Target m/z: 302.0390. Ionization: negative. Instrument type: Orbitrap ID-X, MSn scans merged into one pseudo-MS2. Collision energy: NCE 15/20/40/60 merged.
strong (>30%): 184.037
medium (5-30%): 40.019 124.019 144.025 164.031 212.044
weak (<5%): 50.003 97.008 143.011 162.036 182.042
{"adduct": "[M+HCOO]-", "formula": "C10H6F3N3O2", "groups": "carboxylic acid; benzene ring; trifluoromethyl", "smiles": "O=C(O)c1cn(-c2cccc(C(F)(F)F)c2)nn1", "name": "1-[3-(trifluoromethyl)phenyl]-1H-1,2,3-triazole-4-carboxylic acid"}
